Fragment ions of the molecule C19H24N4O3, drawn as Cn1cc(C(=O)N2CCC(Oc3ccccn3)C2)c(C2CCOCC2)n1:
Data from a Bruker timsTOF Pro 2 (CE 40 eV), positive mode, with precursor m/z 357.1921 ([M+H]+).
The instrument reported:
+++, >30%: [147.093 [C9H11N2+] 149.072 [C8H9N2O+] 165.103 [C9H13N2O+] 193.098 [C10H13N2O2+]]
++, 5-30%: [95.061 [C5H7N2+] 106.066 [C7H8N+] 121.077 [C7H9N2+] 123.056 [C6H7N2O+] 132.069 [C8H8N2+] 137.108 [C8H13N2+] 151.088 [C8H11N2O+] 175.088 [C10H11N2O+]]
+, <5%: [79.055 109.077 [C6H9N2+] 120.082 [C8H10N+] 123.093 [C7H11N2+] 133.077 [C8H9N2+] 135.093 [C8H11N2+] 137.072 [C7H9N2O+] 163.087 [C9H11N2O+]]
